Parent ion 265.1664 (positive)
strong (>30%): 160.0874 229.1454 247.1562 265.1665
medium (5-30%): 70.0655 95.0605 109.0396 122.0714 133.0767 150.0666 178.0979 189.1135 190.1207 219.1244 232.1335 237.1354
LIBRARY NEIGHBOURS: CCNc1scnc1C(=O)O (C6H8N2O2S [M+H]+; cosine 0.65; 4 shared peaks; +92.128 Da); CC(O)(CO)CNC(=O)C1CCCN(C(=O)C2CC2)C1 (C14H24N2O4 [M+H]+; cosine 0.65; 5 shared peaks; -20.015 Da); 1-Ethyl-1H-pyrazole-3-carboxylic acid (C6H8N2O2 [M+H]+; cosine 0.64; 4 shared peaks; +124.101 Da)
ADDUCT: [M+H]+
CANDIDATE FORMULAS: C13H20N4O2 (+1.9 ppm), C10H21FN4O3 (-2.4 ppm), C13H28OS2 (+3.7 ppm), C12H25ClN2O2 (-5.0 ppm), C8H21ClN8 (+5.1 ppm); 7 CHNOPSFCl formulas within 10 ppm
FORMULA: C13H20N4O2
DIAGNOSTIC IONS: 70.0655 = pyrrolinium (proline/pyrrolidine immonium)
SMILES: Cc1cnc(N2CCC(O)C2)nc1N1CCC(O)C1
INSTRUMENT: Bruker timsTOF Pro 2
COLLISION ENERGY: 40 eV
CCS: 163.0
